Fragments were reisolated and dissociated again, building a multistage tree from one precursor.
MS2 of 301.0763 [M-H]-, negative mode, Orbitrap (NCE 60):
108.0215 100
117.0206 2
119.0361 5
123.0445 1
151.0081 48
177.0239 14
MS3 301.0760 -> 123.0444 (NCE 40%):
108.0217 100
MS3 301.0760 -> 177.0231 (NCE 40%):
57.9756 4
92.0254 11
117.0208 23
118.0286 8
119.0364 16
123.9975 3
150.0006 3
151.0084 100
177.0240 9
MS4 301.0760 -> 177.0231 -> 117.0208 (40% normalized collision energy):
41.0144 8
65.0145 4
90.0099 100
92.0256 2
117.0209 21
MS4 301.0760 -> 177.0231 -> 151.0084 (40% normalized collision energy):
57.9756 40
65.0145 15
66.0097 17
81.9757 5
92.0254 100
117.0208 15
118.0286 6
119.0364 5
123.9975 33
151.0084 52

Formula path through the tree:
C14H13N4O2S- -(C7H6N4S)-> C7H7O2-
C14H13N4O2S- -(C7H8O2)-> C7H5N4S- -(C2H4S)-> C5HN4-
C14H13N4O2S- -(C7H8O2)-> C7H5N4S- -(C2H2)-> C5H3N4S-
{"formula": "C14H14N4O2S", "class": "Organoheterocyclic compounds / Imidazopyrimidines", "smiles": "COc1ccc(OCCSc2ncnc3nc[nH]c23)cc1"}
